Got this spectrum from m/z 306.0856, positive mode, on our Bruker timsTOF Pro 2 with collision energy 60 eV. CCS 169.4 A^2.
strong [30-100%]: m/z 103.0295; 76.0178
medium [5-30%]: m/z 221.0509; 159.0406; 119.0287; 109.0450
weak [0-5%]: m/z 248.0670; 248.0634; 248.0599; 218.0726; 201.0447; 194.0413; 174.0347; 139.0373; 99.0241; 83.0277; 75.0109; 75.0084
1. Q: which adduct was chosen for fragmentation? [M+H]+
2. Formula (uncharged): C15H10F3N3O
3. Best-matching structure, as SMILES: n1cc(C#N)ccc1C(=O)Nc1cccc(C(F)(F)F)c1C
